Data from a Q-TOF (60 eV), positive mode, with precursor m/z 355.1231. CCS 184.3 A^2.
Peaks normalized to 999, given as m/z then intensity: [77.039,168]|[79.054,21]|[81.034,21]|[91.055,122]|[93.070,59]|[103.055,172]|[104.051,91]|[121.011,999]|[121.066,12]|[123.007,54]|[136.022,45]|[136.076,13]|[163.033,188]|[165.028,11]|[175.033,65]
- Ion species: [M+H]+
- Neutral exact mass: 354.1150
- What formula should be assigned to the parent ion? C18H19N4O2S+
- Which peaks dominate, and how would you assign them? 163.033 C8H7N2S+; 103.055 C8H7+; 77.039 C6H5+
- Assignment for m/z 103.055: C8H7+
- The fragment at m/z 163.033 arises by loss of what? C10H12N2O2
- Elemental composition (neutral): C18H18N4O2S
- Groups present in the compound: urea, benzene ring, pyrrolidine, furan
- SMILES: O=C(NCc1nnc(-c2ccccc2)s1)N1CCCC1c1ccco1
- Compound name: 2-(furan-2-yl)-N-[(5-phenyl-1,3,4-thiadiazol-2-yl)methyl]pyrrolidine-1-carboxamide
